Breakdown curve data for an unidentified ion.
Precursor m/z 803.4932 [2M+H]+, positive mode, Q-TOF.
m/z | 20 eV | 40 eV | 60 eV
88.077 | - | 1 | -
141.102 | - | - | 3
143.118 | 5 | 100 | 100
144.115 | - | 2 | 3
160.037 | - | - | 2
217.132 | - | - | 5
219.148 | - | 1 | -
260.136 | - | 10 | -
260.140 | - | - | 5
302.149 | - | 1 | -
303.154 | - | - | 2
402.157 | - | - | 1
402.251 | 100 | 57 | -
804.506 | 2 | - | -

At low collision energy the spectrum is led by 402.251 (C21H32N5O3+); at high energy, 143.118 (C7H15N2O+) takes over.
Formula	C21H31N5O3
Smiles	CN1CCN(C(=O)c2ccc(CNC(=O)N3CCN4CCOCC4C3)cc2)CC1
